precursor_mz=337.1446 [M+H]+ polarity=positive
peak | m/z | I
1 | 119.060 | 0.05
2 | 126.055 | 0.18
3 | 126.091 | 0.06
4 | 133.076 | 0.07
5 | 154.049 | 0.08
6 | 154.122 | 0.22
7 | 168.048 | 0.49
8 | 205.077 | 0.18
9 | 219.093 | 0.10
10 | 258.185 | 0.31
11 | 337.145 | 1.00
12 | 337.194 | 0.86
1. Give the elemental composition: C19H17FN4O
2. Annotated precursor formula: C19H18FN4O+
3. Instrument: Orbitrap ID-X
4. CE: NCE 20
